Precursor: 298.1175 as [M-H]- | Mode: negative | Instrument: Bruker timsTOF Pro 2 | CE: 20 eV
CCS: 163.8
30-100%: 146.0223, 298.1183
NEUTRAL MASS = 299.1245
CANDIDATE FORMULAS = C14H16F3N3O (+0.8 ppm), C8H21N5O5S (-5.2 ppm), C13H21ClF3NO (-5.3 ppm), C11H25NO4S2 (+7.6 ppm), C9H17N9OS (-9.7 ppm); 30 CHNOPSFCl formulas within 10 ppm
FORMULA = C14H16F3N3O
FRAGMENTS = 146.0223 C6H3F3N-
NAME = N-{6-azaspiro[2.5]octan-1-yl}-4-(trifluoromethyl)pyridine-3-carboxamide
SMILES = C12(CCNCC1)CC2NC(=O)c1cnccc1C(F)(F)F
